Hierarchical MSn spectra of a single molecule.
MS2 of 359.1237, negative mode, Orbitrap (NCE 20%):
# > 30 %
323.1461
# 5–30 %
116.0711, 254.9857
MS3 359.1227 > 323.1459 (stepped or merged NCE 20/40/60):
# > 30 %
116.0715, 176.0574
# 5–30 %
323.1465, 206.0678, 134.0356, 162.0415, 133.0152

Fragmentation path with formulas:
C13H20ClN6O4- -(ClH)-> C13H19N6O4-
ADDUCT	[M+Cl]-
FORMULA	C13H20N6O4
CLASS	Amino acids, peptides, and analogues
SMILES	C(=O)(OCCOCn1cnc2c(=O)nc(N)[nH]c21)C(N)C(C)C
NAME	Valacyclovir
